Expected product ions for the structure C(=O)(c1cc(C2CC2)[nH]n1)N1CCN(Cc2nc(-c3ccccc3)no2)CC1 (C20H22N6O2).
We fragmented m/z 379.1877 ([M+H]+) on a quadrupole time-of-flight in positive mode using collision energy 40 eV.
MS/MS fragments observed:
{"peak_mz": [77.040,98.085,99.092,134.072,135.056,178.098,204.114,233.140], "height": [4,7,21,8,99,100,14,61]}
